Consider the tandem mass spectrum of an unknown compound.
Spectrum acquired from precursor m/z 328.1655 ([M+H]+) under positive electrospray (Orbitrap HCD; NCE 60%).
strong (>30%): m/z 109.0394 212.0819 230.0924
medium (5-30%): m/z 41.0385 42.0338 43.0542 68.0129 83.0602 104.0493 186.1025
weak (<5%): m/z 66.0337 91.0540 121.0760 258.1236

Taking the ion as [M+H]+, the neutral mass is 328.1655 - 1.0073 = 327.1582 Da.
At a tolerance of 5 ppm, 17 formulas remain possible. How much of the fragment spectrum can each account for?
C18H21N3O3 -0.2 ppm, 100%
C11H21N9OS -2.3 ppm, 75%
C11H18FN9O2 +4.5 ppm, 100%
Result: C18H21N3O3 (-0.2 ppm, RDBE 10). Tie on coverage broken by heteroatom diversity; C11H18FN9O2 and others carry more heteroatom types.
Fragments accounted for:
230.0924 C12H12N3O2+, loss of C6H10O
212.0819 C12H10N3O+, loss of C6H12O2
186.1025 C11H12N3+, loss of C7H10O3
68.0129 C3H2NO+, loss of C15H20N2O2
43.0542 C3H7+, loss of C15H15N3O3
Fragment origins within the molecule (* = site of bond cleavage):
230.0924 *Nc1nc(-c2ccccc2)nc(C)c1C(=O)O*
186.1025 *Nc1nc(-c2ccccc2)nc(C)c1*
Everything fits ethyl 4-(isobutyrylamino)-6-methyl-2-phenyl-5-pyrimidinecarboxylate, C18H21N3O3, SMILES CCOC(=O)c1c(C)nc(-c2ccccc2)nc1NC(=O)C(C)C.
